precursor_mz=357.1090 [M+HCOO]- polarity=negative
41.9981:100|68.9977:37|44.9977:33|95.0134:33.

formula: C17H16N2O4
smiles: COc1ccc2[nH]cc(CCNC(=O)c3cc(=O)cco3)c2c1
name: Piromelatine
instrument: Orbitrap ID-X
collision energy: NCE 60%
